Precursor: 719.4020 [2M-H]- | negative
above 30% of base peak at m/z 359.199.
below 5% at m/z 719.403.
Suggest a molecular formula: C20H28N2O4
Can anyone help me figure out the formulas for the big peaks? 359.199 C20H27N2O4-
Determine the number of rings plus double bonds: 8
MS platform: Bruker timsTOF Pro 2
CE: 20 eV
Collision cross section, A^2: 266.2
